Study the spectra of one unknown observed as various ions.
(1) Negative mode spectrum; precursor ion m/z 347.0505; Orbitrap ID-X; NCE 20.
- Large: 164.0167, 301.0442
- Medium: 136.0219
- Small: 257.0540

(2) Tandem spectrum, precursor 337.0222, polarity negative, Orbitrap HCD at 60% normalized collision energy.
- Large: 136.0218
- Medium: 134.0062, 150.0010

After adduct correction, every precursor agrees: 302.0523 from 347.0505 as [M+HCOO]-; 302.0528 from 337.0222 as [M+Cl]-.
{"formula": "C15H11FN2O2S", "name": "N-(3-fluorophenyl)-2-(2-oxo-1,3-benzothiazol-3(2H)-yl)acetamide", "smiles": "c1ccc(F)cc1NC(=O)Cn1c(=O)sc2ccccc21"}
